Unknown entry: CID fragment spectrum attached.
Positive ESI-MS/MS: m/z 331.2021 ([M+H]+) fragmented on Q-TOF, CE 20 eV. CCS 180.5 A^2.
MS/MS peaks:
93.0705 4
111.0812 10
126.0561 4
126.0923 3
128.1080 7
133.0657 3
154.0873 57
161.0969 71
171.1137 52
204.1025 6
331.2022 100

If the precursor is [M+H]+, then M = 331.2021 - 1.0073 = 330.1948 Da.
Mass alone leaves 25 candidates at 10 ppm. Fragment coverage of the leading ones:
C12H26N8OS -0.6 ppm, 95%
C19H26N2O3 +1.5 ppm, 100%
C13H27N6O2P +4.6 ppm, 100%
C12H23FN8O2 +6.1 ppm, 100%
Tie-break: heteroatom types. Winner C19H26N2O3 (+1.5 ppm, RDBE 8); runner-up C13H27N6O2P needs more element kinds.
Given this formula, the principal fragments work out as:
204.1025 C12H14NO2+, loss of C7H13NO
171.1137 C8H15N2O2+, loss of C11H12O
161.0969 C11H13O+, loss of C8H14N2O2
154.0873 C8H12NO2+, loss of C11H15NO
133.0657 C9H9O+, loss of C10H18N2O2
128.1080 C7H14NO+, loss of C12H13NO2
126.0561 C6H8NO2+, loss of C13H19NO
111.0812 C7H11O+, loss of C12H16N2O2
93.0705 C7H9+, loss of C12H18N2O3
This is N-{[1-(2-methoxyphenyl)cyclopropyl]methyl}-2-oxa-7-azaspiro[4.4]nonane-7-carboxamide (C19H26N2O3): COc1ccccc1C1(CNC(=O)N2CCC3(CCOC3)C2)CC1
